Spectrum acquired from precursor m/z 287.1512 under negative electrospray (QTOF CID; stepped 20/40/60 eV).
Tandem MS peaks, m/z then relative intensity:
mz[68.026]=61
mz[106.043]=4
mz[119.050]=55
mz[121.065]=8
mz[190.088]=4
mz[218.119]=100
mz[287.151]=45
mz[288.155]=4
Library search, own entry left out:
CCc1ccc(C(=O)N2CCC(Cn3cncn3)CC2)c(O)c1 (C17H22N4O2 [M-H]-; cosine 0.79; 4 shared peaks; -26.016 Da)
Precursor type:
[M-H]-
Formulas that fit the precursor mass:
C15H20N4O2 (-0.5 ppm), C7H22ClFN8O (-1.5 ppm), C12H24ClF3N2 (+1.6 ppm), C8H20N10S (-2.9 ppm); 17 CHNOPSFCl formulas within 10 ppm
Formula:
C15H20N4O2
Anyone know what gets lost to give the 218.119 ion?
C2H3N3
What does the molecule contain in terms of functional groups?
amide, phenol, benzene ring
Deduced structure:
C(Cc1ccc(O)cc1)C(C)NC(=O)CCn1ccnn1
Which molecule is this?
N-[4-(4-hydroxyphenyl)butan-2-yl]-3-(1H-1,2,3-triazol-1-yl)propanamide
